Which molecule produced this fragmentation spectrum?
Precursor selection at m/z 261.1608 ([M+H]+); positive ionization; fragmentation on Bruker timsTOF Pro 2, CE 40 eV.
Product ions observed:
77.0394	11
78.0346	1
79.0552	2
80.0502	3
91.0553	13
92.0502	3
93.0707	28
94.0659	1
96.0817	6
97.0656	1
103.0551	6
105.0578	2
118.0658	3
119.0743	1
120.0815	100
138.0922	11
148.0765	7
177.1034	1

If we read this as [M+H]+, the neutral should be 261.1608 - 1.0073 = 260.1535 Da.
Formula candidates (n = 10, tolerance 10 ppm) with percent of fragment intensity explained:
C8H20N8S +1.4 ppm, 77%
C15H20N2O2 +4.0 ppm, 92%
C8H17FN8O +9.9 ppm, 87%
Fragment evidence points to C15H20N2O2; deviation +4.0 ppm, 7 rings plus double bonds.
Consistent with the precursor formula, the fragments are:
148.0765 C9H10NO+, loss of C6H11NO
120.0815 C8H10N+, loss of C7H11NO2
96.0817 C6H10N+, loss of C9H11NO2
91.0553 C7H7+, loss of C8H14N2O2
77.0394 C6H5+, loss of C9H16N2O2
Rough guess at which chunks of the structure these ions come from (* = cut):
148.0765 *C(=O)c1ccc(C(C)C)cn1
120.0815 *c1ccc(C(C)C)cn1
Hence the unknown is CC(C)c1ccc(C(=O)N2CCC23CCOC3)nc1, corresponding to C15H20N2O2.
